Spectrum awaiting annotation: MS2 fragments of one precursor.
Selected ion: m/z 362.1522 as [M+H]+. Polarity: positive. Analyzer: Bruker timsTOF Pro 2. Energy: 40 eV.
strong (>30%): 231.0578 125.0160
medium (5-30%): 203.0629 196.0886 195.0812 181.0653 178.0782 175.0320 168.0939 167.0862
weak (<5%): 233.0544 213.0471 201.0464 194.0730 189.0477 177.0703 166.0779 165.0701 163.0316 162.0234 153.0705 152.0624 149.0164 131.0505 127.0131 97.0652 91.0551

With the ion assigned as [M+H]+, the free molecule has mass 362.1522 - 1.0073 = 361.1449.
Candidates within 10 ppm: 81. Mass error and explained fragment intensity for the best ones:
C15H21F2N3O5 0.0 ppm, 77%
C11H26ClFN5O3P +0.9 ppm, 78%
C20H24ClNO3 +1.3 ppm, 96%
Fragment-based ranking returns C20H24ClNO3; error = +1.3 ppm, RDBE = 9.
Fragment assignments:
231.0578 C14H12ClO+, loss of C6H13NO2
203.0629 C13H12Cl+, loss of C7H13NO3
195.0812 C14H11O+, loss of C6H14ClNO2
178.0782 C14H10+, loss of C6H15ClNO3
168.0939 C13H12+, loss of C7H13ClNO3
167.0862 C13H11+, loss of C7H14ClNO3
125.0160 C7H6Cl+, loss of C13H19NO3; chlorobenzyl
What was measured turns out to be c1cccc(COc2cccc(CNCC3(O)CCOCC3)c2)c1Cl, i.e. C20H24ClNO3.
